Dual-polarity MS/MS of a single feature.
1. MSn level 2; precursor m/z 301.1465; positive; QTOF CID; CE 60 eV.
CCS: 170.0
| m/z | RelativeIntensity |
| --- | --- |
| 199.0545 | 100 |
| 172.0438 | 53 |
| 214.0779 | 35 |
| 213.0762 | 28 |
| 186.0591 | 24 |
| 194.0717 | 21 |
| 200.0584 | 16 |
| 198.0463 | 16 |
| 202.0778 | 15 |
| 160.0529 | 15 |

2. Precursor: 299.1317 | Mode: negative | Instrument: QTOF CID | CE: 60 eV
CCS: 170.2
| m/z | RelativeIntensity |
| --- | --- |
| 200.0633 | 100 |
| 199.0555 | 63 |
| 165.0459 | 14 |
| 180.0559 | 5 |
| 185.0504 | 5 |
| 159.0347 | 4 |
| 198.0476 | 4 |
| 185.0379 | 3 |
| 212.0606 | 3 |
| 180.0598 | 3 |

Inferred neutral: 300.1392 from 301.1465 as [M+H]+, 300.1390 from 299.1317 as [M-H]-
{"formula": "C16H17FN4O", "fragments": "from the [M-H]- precursor, 200.0633 C11H7FN3-; 198.0476 C11H5FN3-; 185.0504 C11H6FN2-; 180.0559 C11H6N3-; 165.0459 C11H5N2-", "smiles": "Cc1cc(F)cc2c(NCC(C)(C)C(N)=O)c(C#N)cnc12"}
